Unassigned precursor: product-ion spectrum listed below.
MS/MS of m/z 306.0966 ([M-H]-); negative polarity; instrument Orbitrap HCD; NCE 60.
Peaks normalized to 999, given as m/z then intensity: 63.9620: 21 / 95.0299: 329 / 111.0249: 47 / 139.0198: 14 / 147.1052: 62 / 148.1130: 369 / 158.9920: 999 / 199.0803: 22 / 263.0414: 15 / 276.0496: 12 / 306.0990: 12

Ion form [M-H]-; neutral M computed as 306.0966 + 1.0073 = 307.1039.
formula_candidates=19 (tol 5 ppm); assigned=C16H18FNO2S; error=-1.1 ppm; rdbe=8
Taking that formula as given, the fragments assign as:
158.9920 C6H4FO2S-, loss of C10H13N
148.1130 C10H14N-, loss of C6H3FO2S
147.1052 C10H13N-, loss of C6H4FO2S
95.0299 C6H4F-, loss of C10H13NO2S
Substructures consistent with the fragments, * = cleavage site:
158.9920 *S(=O)(=O)c1ccc(F)cc1
148.1130 *Nc1ccc(CCCC)cc1
147.1052 *Nc1ccc(CCCC)cc1
95.0299 *c1ccc(F)cc1
Pretty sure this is CCCCc1ccc(NS(=O)(=O)c2ccc(F)cc2)cc1 - formula checks out as C16H18FNO2S.
